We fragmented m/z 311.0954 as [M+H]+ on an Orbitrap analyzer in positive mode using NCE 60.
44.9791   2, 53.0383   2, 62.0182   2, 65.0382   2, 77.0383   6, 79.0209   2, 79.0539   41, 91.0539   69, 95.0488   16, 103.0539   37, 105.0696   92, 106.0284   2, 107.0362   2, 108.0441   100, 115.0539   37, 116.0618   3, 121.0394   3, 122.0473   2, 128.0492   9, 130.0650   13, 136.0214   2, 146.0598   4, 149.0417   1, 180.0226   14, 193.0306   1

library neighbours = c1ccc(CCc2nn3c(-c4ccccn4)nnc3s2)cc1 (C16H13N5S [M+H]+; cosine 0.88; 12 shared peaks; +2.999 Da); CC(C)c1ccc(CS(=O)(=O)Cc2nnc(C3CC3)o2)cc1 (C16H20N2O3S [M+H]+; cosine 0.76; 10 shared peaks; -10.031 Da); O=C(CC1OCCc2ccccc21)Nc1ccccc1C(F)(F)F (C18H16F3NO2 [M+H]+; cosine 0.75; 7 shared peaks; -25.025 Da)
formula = C16H14N4OS
fragments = 105.0696 C8H9+, 91.0539 C7H7+, 79.0539 C6H7+
smiles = Cc1occc1-c1nnc2sc(CCc3ccccc3)nn12
